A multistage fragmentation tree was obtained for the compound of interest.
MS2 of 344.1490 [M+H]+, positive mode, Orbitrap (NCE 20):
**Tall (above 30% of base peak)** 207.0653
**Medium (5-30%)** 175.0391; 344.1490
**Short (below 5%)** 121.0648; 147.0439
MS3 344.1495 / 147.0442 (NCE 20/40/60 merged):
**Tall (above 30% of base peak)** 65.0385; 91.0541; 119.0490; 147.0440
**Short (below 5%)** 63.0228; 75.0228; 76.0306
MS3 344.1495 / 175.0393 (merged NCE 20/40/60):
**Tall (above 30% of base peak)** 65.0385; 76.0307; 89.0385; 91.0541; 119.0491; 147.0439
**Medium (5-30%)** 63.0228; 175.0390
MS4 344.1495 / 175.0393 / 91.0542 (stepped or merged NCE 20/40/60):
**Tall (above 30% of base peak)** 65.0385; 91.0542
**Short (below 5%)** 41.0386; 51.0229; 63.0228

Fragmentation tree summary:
C19H22NO5+, minus C10H15NO3 gives C9H7O2+
C19H22NO5+, minus C9H15NO2 gives C10H7O3+, minus C3O3 gives C7H7+
Formula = C19H21NO5
Smiles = COc1cc(C=CC(=O)NCCc2ccc(O)cc2)cc(OC)c1O
Name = N-Trans-Sinapoyltyramine
Reported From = Raphanus sativus, Lindera glauca
